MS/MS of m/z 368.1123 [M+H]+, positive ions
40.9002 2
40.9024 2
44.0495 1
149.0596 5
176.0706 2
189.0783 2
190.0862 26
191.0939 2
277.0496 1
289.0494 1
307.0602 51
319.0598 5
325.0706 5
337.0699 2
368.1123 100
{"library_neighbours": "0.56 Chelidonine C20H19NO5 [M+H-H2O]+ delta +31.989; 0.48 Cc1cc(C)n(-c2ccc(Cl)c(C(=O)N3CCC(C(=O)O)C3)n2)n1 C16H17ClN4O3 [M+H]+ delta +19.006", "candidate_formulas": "C20H17NO6 (-1.5 ppm), C13H17N7O4S (-3.4 ppm), C12H25Cl2F2N3OS (-3.6 ppm), C13H22FN3O4S2 (+3.9 ppm), C14H23Cl2N3O4 (-4.2 ppm); 54 CHNOPSFCl formulas within 5 ppm", "formula": "C20H17NO6", "fragments": "325.0706 C18H13O6+, 319.0598 C19H11O5+, 307.0602 C18H11O5+, 190.0862 C11H12NO2+, 149.0596 C9H9O2+", "class": "Phthalide isoquinolines", "name": "bicuculline", "smiles": "CN1CCc2cc3c(cc2C1C1OC(=O)c2c1ccc1c2OCO1)OCO3", "instrument": "Orbitrap ID-X", "collision_energy": "NCE 20"}
